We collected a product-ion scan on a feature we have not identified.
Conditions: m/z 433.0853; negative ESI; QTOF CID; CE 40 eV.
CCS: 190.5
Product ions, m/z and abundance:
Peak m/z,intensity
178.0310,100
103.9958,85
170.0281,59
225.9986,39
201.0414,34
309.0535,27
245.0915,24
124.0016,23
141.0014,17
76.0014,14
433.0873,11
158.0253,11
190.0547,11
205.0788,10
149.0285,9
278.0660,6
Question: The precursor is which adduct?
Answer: [M-H]-
Question: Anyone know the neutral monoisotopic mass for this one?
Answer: 434.0923
Question: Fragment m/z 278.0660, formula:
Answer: C14H13FNO2S-
Question: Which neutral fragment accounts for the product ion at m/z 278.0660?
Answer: C4H4F3NO2
Question: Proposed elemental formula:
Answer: C18H18F4N2O4S
Question: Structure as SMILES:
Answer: c1cc(OC)c(F)cc1CN(C)S(=O)(=O)c1ccc(C(=O)NCC(F)(F)F)cc1
